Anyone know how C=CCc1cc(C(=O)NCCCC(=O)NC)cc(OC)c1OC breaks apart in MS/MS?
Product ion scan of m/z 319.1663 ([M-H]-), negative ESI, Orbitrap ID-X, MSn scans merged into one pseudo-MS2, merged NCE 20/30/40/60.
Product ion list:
# m/e | int | assignment
41.9982 | 422 | CNO-
147.0448 | 62 | C9H7O2-
162.0684 | 35 | C10H10O2-
165.0552 | 38 | C9H9O3-
188.0353 | 93 | 
202.0509 | 74 | C11H8NO3-
203.0586 | 330 | C11H9NO3-
216.0664 | 40 | C12H10NO3-
217.0741 | 321 | C12H11NO3-
218.0821 | 144 | C12H12NO3-
220.0976 | 301 | C12H14NO3-
232.0977 | 157 | C13H14NO3-
288.1240 | 41 | C16H18NO4-
304.1426 | 77 | C16H20N2O4-
319.1658 | 999 | C17H23N2O4-
